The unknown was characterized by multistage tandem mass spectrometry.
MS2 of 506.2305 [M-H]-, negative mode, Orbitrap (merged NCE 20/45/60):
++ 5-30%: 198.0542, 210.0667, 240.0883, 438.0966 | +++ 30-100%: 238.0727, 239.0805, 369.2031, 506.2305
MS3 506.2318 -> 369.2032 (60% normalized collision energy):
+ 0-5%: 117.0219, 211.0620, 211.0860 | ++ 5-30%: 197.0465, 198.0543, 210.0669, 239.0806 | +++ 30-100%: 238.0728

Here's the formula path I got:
C26H29FN7O3- -(C7H4FNO)-> C19H25N6O2-
1. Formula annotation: C26H30FN7O3
2. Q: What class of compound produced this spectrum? Organoheterocyclic compounds > Diazanaphthalenes > Benzodiazines
3. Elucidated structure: CCN(CCO)CCCOc1ccc2c(Nc3cc(CC(=O)Nc4cccc(F)c4)[nH]n3)ncnc2c1
4. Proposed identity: barasertib-HQPA
